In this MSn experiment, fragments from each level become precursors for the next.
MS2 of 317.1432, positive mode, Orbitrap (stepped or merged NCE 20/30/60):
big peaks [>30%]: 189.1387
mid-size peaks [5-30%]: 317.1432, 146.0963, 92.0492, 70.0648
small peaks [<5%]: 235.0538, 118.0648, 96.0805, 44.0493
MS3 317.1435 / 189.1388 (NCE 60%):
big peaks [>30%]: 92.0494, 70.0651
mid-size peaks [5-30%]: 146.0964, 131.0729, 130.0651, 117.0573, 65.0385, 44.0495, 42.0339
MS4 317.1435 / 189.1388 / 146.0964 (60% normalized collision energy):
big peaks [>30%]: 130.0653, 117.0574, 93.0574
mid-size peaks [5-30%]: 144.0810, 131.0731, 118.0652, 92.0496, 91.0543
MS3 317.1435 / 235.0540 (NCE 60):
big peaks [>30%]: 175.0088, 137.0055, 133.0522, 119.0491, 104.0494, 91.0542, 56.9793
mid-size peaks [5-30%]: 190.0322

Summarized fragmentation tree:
C16H21N4OS+, minus C4H4N2OS gives C12H17N2+, minus C2H5N gives C10H12N+
Precursor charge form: [M+H]+. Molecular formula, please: C16H20N4OS. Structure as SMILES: c1csc(NC(=O)CN2CCC(Cc3cccnc3)CC2)n1.
